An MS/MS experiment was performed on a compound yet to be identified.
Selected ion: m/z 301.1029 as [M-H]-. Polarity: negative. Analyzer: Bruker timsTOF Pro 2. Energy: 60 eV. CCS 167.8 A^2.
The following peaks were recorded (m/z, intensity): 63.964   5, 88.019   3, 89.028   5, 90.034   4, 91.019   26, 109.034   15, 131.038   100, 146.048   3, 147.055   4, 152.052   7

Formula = C13H19FN2O3S
Smiles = CCC(C)(C)NS(=O)(=O)c1ccc(F)c(NC(C)=O)c1
